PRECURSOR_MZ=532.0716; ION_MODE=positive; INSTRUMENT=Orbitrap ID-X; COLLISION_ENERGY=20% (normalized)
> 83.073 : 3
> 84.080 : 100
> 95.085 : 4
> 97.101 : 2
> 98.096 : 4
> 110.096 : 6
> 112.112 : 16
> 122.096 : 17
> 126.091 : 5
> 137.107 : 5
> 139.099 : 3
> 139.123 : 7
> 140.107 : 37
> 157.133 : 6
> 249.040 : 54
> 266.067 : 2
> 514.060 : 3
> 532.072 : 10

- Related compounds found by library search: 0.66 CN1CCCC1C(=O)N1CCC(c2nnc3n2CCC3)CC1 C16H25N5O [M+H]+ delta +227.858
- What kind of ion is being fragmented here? [M+H]+
- Candidate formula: C21H21F3IN3O2
- Class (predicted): Benzoic acids and derivatives
- Which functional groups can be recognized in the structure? amide; alcohol; secondary amine; aniline nitrogen; benzene ring; piperidine; aryl fluoride
- Exam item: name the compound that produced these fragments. Cobimetinib
- Report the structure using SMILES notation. O=C(c1ccc(F)c(F)c1Nc1ccc(I)cc1F)N1CC(O)(C2CCCCN2)C1
